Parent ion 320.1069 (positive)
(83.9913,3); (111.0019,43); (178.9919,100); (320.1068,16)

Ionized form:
[M+H]+
If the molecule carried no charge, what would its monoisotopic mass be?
319.0991
Formulas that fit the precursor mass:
C15H17N3O3S (+1.8 ppm), C18H13F4N (+3.8 ppm), C10H18ClN7OS (+4.4 ppm); 60 CHNOPSFCl formulas within 10 ppm
Provide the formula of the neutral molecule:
C15H17N3O3S
Annotated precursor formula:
C15H18N3O3S+
Give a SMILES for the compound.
O=C(c1cnc2sccn2c1=O)N(CC1CCOC1)C1CC1
Instrument:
Bruker timsTOF Pro 2
Collision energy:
stepped 20/40/60 eV
CCS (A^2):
170.0
